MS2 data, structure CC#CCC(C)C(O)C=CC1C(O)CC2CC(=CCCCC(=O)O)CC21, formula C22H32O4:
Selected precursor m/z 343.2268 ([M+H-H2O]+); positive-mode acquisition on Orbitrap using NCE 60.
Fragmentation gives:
55.054 46 C4H7+
67.054 41 C5H7+
79.054 66 C6H7+
91.054 99 C7H7+
93.070 59 C7H9+
105.070 100 C8H9+
117.070 53 C9H9+
119.085 47 C9H11+
129.070 49 C10H9+
131.085 51 C10H11+
143.086 45 C11H11+
145.101 36 C11H13+
